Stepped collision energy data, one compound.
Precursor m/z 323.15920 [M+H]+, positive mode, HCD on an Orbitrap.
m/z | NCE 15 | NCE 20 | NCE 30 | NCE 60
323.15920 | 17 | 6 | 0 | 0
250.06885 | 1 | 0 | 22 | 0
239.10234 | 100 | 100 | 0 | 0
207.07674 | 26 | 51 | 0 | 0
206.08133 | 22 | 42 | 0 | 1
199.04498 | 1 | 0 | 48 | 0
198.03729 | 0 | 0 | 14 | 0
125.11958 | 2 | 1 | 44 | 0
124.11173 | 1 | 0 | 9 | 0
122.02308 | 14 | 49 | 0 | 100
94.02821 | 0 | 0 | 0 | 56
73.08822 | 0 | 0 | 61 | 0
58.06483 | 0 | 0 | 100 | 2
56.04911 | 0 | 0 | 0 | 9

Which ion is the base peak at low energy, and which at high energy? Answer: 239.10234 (C11H15N2O4+) and 122.02308 (C6H4NO2+), respectively.
Fragments: 239.10234 C11H15N2O4+; 207.07674 C10H11N2O3+; 206.08133 C11H12NO3+; 122.02308 C6H4NO2+; 94.02821 C5H4NO+; 73.08822 C4H11N+; 58.06483 C3H8N+
Formula: C16H22N2O5
Smiles: COC(=O)CCCNC(=O)c1ccnc(OC2CCOCC2)c1
